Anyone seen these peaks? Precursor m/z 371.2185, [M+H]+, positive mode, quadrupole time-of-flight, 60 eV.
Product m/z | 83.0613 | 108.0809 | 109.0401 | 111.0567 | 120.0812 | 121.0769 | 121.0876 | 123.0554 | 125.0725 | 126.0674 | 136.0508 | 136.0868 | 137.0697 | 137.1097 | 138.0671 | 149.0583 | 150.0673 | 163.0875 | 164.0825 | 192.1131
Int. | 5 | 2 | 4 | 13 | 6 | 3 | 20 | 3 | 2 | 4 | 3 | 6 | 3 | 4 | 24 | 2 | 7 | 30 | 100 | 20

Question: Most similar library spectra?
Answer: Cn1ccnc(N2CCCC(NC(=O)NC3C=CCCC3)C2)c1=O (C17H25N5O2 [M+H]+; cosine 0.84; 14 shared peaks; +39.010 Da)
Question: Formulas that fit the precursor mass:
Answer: C19H26N6O2 (-1.4 ppm), C18H31ClN4O2 (-6.3 ppm), C21H32F2OS (-8.0 ppm), C14H26N8O4 (+9.5 ppm); 48 CHNOPSFCl formulas within 10 ppm
Question: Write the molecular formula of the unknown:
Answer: C19H26N6O2
Question: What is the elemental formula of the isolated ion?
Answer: C19H27N6O2+
Question: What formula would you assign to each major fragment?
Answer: 192.1131 C10H14N3O+, 164.0825 C8H10N3O+, 163.0875 C9H11N2O+, 138.0671 C6H8N3O+, 121.0876 C8H11N+
Question: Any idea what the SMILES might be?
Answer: Cc1cc(CNC(=O)NC2CCCN(c3nccn(C)c3=O)C2)cc(C)n1
